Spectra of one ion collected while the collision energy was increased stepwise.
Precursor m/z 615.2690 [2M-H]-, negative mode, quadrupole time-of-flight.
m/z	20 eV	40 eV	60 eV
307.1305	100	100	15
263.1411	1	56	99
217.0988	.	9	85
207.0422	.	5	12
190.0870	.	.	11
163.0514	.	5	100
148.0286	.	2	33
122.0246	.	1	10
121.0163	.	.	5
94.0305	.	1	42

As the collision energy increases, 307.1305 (C15H19N2O5-) gives way to 163.0514 (C8H7N2O2-) as the dominant ion.
Q: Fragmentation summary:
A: 307.1305 C15H19N2O5-; 263.1411 C14H19N2O3-; 217.0988 C12H13N2O2-; 207.0422 C9H7N2O4-; 190.0870 C11H12NO2-; 163.0514 C8H7N2O2-; 148.0286 C7H4N2O2-; 122.0246 C6H4NO2-
Q: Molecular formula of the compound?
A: C15H20N2O5
Q: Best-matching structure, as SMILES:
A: c1(=O)cc(C(=O)NC2(C(=O)O)CC(OCC)C2(C)C)cc[nH]1
